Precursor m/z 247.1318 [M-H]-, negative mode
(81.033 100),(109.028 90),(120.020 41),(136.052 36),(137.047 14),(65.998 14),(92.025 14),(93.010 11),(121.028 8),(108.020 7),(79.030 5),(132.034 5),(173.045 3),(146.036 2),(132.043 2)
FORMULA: C11H16N6O
SMILES: CN(C)C(=O)c1cn[nH]c1NCc1ccnn1C
INSTRUMENT: Bruker timsTOF Pro 2
COLLISION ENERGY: 60 eV
